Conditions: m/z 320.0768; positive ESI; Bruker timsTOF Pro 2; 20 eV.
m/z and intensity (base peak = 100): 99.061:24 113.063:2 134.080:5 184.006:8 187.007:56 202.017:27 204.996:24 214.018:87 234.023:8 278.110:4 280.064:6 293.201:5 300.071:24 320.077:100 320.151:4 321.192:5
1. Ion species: [M+H-H2O]+
2. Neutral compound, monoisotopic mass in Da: 337.0796
3. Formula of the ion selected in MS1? C13H16F2NO4S+
4. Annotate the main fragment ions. 300.071 C13H15FNO4S+, 214.018 C8H8NO4S+, 202.017 C7H8NO4S+, 187.007 C7H7O4S+, 99.061 C6H8F+
5. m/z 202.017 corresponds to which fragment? C7H8NO4S+
6. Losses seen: FH (hydrogen fluoride) to 300.071
7. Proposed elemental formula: C13H17F2NO5S
8. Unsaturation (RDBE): 5
9. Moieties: carboxylic acid; sulfonamide; furan
10. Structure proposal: Cc1oc(C)c(S(=O)(=O)NCC2CCCC2(F)F)c1C(=O)O
